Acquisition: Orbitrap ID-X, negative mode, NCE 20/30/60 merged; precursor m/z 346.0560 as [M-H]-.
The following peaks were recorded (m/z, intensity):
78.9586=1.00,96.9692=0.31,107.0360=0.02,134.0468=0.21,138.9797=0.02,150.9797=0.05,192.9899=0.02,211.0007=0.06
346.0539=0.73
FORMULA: C10H14N5O7P
FRAGMENTS: 134.0468 C5H4N5-; 96.9692 H2O4P-; 78.9586 O3P-
NP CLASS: Carbohydrates / Nucleosides
SMILES: C1(n2cnc3c(N)ncnc32)OC(COP(=O)(O)O)C(O)C1O
NAME: 5'-adenylic acid
REPORTED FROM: Homo sapiens, Caenorhabditis elegans, among others
